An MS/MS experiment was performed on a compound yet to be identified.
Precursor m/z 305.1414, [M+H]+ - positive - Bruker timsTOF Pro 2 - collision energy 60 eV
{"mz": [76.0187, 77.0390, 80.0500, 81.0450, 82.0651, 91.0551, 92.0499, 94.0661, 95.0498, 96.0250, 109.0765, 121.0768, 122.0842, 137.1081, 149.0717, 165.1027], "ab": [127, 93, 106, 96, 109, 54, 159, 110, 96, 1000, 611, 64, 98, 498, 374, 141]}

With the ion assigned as [M+H]+, the free molecule has mass 305.1414 - 1.0073 = 304.1341.
34 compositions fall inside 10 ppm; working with C15H17FN4O2 (+1.9 ppm; RDBE 9).
Annotated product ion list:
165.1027 C9H13N2O+, loss of C6H5FN2O
109.0765 C6H9N2+, loss of C9H9FN2O2
96.0250 C5H3FN+, loss of C10H15N3O2
80.0500 C5H6N+, loss of C10H12FN3O2
76.0187 C5H2N+, loss of C10H16FN3O2
Explained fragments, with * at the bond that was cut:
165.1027 *Cc1c(CC)c(CC)n[nH]c1=O
96.0250 *c1ccc(F)cn1
80.0500 *c1ccc(*)nc1
76.0187 *c1ccc(*)nc1
Verdict: c1cc(C(=O)NCc2c(CC)c(CC)n[nH]c2=O)ncc1F (formula C15H17FN4O2).
